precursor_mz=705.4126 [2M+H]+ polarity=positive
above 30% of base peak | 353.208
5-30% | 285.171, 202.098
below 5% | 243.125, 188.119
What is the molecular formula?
C19H24N6O
Q: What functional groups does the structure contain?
amide; pyridine; piperidine; imidazole; pyrazole
Structure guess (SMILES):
Cc1cc(C(=O)N2CCCC(n3ccnc3)C2)c2cnn(C(C)C)c2n1
Instrument:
Bruker timsTOF Pro 2
Collision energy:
20/40/60 eV combined
Collision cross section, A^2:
258.1
